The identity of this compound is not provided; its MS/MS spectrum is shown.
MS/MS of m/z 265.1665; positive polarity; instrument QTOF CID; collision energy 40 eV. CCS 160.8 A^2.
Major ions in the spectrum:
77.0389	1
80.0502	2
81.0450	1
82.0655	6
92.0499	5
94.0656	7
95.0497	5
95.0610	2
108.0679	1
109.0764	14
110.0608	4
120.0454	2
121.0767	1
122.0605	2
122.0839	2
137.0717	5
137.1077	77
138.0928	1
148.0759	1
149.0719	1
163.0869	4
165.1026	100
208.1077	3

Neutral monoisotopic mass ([M+H]+): 265.1665 - 1.0073 = 264.1592 Da
Candidates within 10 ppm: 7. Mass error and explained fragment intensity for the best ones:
C10H21FN4O3 -2.1 ppm, 5%
C13H20N4O2 +2.3 ppm, 98%
C11H25N2O3P -4.0 ppm, 4%
C12H25ClN2O2 -4.7 ppm, 1%
C8H21ClN8 +5.5 ppm, 50%
Best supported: C13H20N4O2, mass error +2.3 ppm, RDBE 6.
Which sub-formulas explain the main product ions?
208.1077 C10H14N3O2+, loss of C3H7N
165.1026 C9H13N2O+, loss of C4H8N2O
163.0869 C9H11N2O+, loss of C4H10N2O
137.1077 C8H13N2+, loss of C5H8N2O2
137.0717 C7H9N2O+, loss of C6H12N2O
109.0764 C6H9N2+, loss of C7H12N2O2
Substructures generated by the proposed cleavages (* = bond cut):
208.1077 *C(=O)NCc1c(CC)c(CC)n[nH]c1=O
165.1026 *Cc1c(CC)c(CC)n[nH]c1=O
163.0869 *Cc1c(CC)c(CC)n[nH]c1=O
Confirmed: C=CCNC(=O)NCc1c(CC)c(CC)n[nH]c1=O (C13H20N4O2).
